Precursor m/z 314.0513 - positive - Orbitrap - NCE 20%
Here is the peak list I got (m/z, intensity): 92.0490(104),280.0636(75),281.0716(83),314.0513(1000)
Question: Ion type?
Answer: [M+H]+
Question: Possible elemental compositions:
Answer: C16H12ClN3S (-0.1 ppm), C9H12FNO10 (-1.6 ppm), C8H16ClN5O2S2 (+2.0 ppm), C12H11NO9 (+2.1 ppm), C13H7N5O5 (-2.2 ppm); 30 CHNOPSFCl formulas within 5 ppm
Question: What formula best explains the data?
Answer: C16H12ClN3S
Question: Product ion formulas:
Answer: 92.0490 C6H6N+
Question: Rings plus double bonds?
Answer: 12
Question: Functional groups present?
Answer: thioether, benzene ring, pyridine, aryl chloride
Question: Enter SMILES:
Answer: c1ccc(CSc2ccc(-c3ccc(Cl)cc3)nn2)cn1
